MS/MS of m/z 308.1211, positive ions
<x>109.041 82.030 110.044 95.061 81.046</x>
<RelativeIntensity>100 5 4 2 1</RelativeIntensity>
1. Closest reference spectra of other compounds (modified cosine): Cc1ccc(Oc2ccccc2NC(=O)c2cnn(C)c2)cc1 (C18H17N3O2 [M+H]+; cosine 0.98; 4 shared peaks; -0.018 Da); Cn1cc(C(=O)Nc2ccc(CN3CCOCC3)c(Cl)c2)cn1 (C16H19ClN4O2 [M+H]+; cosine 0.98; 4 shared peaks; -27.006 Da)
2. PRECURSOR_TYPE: [M+H]+
3. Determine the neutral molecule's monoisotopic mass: 307.1132
4. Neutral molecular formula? C15H15F2N3O2
5. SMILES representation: Cn1cc(C(=O)N2CC(O)CC2c2cc(F)ccc2F)cn1
6. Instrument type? Bruker timsTOF Pro 2
7. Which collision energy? 60 eV
8. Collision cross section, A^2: 167.2
